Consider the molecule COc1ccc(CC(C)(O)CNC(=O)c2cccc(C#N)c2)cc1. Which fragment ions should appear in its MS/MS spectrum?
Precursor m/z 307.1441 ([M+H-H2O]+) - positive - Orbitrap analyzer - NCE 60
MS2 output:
121.065; 100.0
130.029; 79.0
161.096; 77.4
91.054; 59.3
146.072; 49.7
119.049; 17.0
107.049; 16.0
105.070; 15.2
129.070; 12.6
131.085; 10.8
131.049; 8.6
133.065; 6.4
130.077; 5.8
145.065; 5.5
128.062; 5.3
55.054; 5.0
